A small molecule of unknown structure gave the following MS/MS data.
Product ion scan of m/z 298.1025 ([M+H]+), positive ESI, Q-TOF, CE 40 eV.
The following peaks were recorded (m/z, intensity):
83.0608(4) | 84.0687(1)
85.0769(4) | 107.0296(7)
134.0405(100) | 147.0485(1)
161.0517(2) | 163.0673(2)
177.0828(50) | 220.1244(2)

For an [M+H]+ ion, the uncharged species has mass 298.1025 - 1.0073 = 297.0952 Da.
10 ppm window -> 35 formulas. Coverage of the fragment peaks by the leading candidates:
C11H10F3N7 +0.8 ppm, 99%
C13H16FN3O2S +1.7 ppm, 100%
C15H17ClFNO2 +6.9 ppm, 95%
C8H19N5O3S2 +7.7 ppm, 96%
C13H13F2N3O3 +9.2 ppm, 99%
Peak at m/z 220.1244: consistent with C12H15FN3+ from C13H16FN3O2S, impossible for C11H10F3N7.
Going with C13H16FN3O2S here - most fragments fit it, +1.7 ppm off, RDBE 7.
Assign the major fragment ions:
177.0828 C10H10FN2+, loss of C3H7NO2S
134.0405 C8H5FN+, loss of C5H12N2O2S
107.0296 C7H4F+, loss of C6H13N3O2S
85.0769 C4H9N2+, loss of C9H8FNO2S
83.0608 C4H7N2+, loss of C9H10FNO2S
Possible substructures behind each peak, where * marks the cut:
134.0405 *Cc1ccc(C#N)cc1F
107.0296 *Cc1ccc(*)cc1F
85.0769 *N1CCN(*)CC1
83.0608 *N1CCN(*)CC1
Best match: N1(Cc2ccc(C#N)cc2F)CCN(S(C)(=O)=O)CC1 [C13H16FN3O2S]
